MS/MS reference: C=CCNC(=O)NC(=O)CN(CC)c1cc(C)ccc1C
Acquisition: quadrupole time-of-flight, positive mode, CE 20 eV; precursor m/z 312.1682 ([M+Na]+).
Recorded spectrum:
Strong:
162.1283,312.1695
Medium:
163.0477,229.1318,255.1101
Weak:
212.1040
CCS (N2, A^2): 183.3
